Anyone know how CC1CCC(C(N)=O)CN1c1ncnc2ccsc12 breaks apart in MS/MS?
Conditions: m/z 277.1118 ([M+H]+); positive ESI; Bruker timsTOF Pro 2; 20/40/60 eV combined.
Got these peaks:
277.1123:97 166.0243:4 164.0282:100 152.0284:7 137.0174:13 136.0090:6 135.0019:9 110.0062:7
CCS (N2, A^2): 161.4
